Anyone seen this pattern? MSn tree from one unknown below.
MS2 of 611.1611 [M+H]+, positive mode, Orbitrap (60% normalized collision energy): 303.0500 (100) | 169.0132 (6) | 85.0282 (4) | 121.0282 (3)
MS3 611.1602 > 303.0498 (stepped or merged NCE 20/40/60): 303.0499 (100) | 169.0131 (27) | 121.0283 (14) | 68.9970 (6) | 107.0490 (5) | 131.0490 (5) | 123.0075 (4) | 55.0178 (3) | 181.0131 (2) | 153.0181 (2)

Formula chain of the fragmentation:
C27H31O16+ -(C12H20O9)-> C15H11O7+
Write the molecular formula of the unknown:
C27H30O16
Identify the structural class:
Flavonoids
Biosynthetic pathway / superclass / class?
Shikimates and Phenylpropanoids / Flavonoids / Flavonols
What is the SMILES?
OC1C(Oc2cc(O)c3c(=O)c(O)c(-c4ccc(O)cc4)oc3c2O)OC(C)C(O)C1OC1OC(CO)C(O)C(O)C1O
Identified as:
Rhodiosin
Producing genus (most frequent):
Rhodiola
